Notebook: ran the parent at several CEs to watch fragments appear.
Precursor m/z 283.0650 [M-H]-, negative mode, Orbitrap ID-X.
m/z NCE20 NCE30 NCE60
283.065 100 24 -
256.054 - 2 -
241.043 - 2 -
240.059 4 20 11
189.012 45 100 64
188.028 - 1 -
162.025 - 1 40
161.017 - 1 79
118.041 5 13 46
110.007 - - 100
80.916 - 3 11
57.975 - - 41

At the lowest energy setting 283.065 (C14H11N4OS-) is the base peak; at the highest, 110.007 (C5H4NS-) is.
Fragments	240.059 C13H10N3S-; 189.012 C9H5N2OS-; 162.025 C8H6N2S-; 161.017 C8H5N2S-; 110.007 C5H4NS-
Formula	C14H12N4OS
Class	Diazanaphthalenes / Benzodiazines
Name	Nolatrexed
Smiles	Cc1ccc2[nH]c(N)nc(=O)c2c1Sc1ccncc1
